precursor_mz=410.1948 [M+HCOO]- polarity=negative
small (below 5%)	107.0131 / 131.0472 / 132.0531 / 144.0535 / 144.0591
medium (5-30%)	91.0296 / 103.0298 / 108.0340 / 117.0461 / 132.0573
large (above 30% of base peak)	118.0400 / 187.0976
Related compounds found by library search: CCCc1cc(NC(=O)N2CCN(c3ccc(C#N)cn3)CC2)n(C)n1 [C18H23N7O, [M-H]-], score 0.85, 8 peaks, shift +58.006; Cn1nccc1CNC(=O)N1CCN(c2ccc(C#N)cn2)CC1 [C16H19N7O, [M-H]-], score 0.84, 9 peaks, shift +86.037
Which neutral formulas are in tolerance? C19H23N7O (+0.5 ppm), C21H29F2NS (-6.2 ppm), C18H30F3NOS (-9.4 ppm); 44 CHNOPSFCl formulas within 10 ppm
Chemical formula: C19H23N7O
Q: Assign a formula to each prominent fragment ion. 187.0976 C10H11N4-, 132.0573 C7H6N3-, 118.0400 C6H4N3-, 103.0298 C6H3N2-, 91.0296 C5H3N2-
Which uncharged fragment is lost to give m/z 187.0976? C10H13N3O3
Translate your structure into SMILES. N1(C(=O)Nc2cnn(C(C)C3CC3)c2)CCN(c2ccc(C#N)cn2)CC1
MS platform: Bruker timsTOF Pro 2
Collision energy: 60 eV
CCS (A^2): 279.3
